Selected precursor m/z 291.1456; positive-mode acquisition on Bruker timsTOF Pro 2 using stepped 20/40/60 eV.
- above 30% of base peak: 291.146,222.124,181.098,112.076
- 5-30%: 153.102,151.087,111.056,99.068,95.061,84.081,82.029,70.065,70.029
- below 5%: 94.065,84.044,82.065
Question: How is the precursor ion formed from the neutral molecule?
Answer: [M+H]+
Question: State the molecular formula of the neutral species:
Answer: C14H18N4O3
Question: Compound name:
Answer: (2R,6R)-2-(3-cyclopropyl-1,2,4-oxadiazol-5-yl)-6-methyl-4-[(1,2-oxazol-3-yl)methyl]morpholine
Question: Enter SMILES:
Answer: CC1CN(Cc2ccon2)CC(c2nc(C3CC3)no2)O1
